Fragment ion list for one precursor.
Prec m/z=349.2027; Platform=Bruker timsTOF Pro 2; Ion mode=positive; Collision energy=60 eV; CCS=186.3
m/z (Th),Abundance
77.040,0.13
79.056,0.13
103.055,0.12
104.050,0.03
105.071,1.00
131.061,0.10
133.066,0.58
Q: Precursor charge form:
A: [M+H]+
Q: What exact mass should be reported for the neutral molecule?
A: 348.1950
Q: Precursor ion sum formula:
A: C21H25N4O+
Q: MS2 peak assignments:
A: 133.066 C9H9O+; 105.071 C8H9+; 77.040 C6H5+
Q: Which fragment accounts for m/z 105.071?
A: C8H9+
Q: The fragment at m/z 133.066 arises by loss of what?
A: C12H16N4
Q: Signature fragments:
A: 77.040 = phenyl
Q: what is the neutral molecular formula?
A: C21H24N4O
Q: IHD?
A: 12
Q: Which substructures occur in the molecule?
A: amide; tertiary amine; benzene ring; piperazine; imidazole
Q: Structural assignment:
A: Cc1cccc(C(=O)N2CCN(Cc3nc4ccccc4[nH]3)CC2)c1C
Q: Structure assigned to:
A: 2-{[4-(2,3-dimethylbenzoyl)piperazin-1-yl]methyl}-1H-1,3-benzodiazole
